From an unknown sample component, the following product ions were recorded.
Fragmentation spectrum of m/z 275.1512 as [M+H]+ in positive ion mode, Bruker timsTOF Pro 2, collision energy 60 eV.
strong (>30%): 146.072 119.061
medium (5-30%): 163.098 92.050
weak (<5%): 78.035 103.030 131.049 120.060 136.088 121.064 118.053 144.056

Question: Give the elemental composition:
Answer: C14H18N4O2
Question: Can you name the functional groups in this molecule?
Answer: amide, pyrimidine
Question: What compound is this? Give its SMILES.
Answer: Cc1[nH]c2ncnc(NC(=O)C3CCCOC3)c2c1C
